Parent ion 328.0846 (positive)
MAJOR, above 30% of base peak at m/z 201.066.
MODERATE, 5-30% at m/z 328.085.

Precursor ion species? [M+H]+
Possible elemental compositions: C17H14ClN3O2 (-0.4 ppm), C8H15F5N3O3P (+0.6 ppm), C14H17NO6S (-1.0 ppm), C11H19Cl2F4NO (-2.0 ppm), C15H18FNO2S2 (+3.1 ppm); 32 CHNOPSFCl formulas within 5 ppm
Which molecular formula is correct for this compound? C17H14ClN3O2
Best-matching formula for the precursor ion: C17H15ClN3O2+
Peak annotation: 201.066 C11H9N2O2+
Deduced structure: O=C(CCc1nc(=O)c2ccccc2[nH]1)Nc1cccc(Cl)c1
MS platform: Orbitrap ID-X
CE: NCE 15%
